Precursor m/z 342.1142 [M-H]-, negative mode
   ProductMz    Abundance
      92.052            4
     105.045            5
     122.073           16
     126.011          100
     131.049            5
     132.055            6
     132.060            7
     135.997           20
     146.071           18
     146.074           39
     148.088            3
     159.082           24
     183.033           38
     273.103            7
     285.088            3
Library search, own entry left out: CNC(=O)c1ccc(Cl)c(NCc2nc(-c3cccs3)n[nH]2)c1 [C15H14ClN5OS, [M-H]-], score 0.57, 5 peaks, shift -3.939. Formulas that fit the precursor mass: C10H20F2N5O4P (-1.8 ppm), C17H18ClN5O (+4.3 ppm), C12H23FNO7P (+5.4 ppm); 66 CHNOPSFCl formulas within 10 ppm. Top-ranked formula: C17H18ClN5O. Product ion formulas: 183.033 C8H8ClN2O-; 135.997 C7H3ClN-; 126.011 C6H5ClN-. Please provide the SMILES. CNC(=O)c1cc(Cl)ccc1NCc1cn2c(C)cc(C)nc2n1. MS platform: Bruker timsTOF Pro 2. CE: 40 eV. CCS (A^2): 180.6.
